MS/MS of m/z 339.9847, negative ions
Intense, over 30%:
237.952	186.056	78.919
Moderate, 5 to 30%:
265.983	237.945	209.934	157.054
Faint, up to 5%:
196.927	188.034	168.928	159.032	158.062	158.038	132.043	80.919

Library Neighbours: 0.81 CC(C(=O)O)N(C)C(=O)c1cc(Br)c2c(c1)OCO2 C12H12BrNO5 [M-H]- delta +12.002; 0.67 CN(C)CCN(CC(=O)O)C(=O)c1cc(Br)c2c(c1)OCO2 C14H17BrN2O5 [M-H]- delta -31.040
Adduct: [M-H]-
Neutral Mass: 340.9899
Formula: C13H12BrNO5
Diagnostic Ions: 78.919 = bromide
Smiles: OC(=O)C1CCCN1C(=O)c1cc(Br)c2c(c1)OCO2
Instrument: Bruker timsTOF Pro 2
Collision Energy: 40 eV
Ccs: 170.5
